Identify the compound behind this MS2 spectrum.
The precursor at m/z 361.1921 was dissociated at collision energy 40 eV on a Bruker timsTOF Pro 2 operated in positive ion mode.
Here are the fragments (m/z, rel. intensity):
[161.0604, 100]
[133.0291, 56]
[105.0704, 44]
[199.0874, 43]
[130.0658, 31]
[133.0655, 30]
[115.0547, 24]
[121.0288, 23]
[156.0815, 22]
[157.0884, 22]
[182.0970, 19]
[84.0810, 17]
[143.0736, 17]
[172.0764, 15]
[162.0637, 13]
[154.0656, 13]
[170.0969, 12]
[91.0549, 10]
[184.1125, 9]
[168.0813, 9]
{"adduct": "[M+H]+", "formula": "C23H24N2O2", "rdbe": "13", "groups": "amide, benzene ring, indole, piperidine", "smiles": "C=CCOc1ccccc1C(=O)N1CCC(c2c[nH]c3ccccc23)CC1"}
